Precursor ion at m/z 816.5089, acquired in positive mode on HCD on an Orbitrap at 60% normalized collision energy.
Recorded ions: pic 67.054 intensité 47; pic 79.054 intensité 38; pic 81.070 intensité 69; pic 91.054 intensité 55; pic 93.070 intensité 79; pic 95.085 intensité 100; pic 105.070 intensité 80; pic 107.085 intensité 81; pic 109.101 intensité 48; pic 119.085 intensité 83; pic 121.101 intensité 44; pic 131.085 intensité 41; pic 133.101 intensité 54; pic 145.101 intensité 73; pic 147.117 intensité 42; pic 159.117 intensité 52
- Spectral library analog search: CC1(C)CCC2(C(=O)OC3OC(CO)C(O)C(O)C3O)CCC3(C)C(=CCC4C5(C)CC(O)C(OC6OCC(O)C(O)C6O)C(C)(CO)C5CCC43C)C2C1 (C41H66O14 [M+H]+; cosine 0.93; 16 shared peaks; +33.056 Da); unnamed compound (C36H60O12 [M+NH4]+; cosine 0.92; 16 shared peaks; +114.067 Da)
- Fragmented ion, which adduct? [M+NH4]+
- Composition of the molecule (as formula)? C42H70O14
- Main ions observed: 119.085 C9H11+; 107.085 C8H11+; 105.070 C8H9+; 95.085 C7H11+; 93.070 C7H9+
- What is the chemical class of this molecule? Steroidal glycosides
- Substructure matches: alcohol, glycoside, steroid-type tetracycle
- Structure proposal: O(C1OC(CO)C(O)C(O)C1O)C1CC(O)C23CC24CCC2(C)C(C(CO)CCC=C(C)COC5OC(CO)C(O)C(O)C5O)CCC2(C)C4CCC3C1(C)C
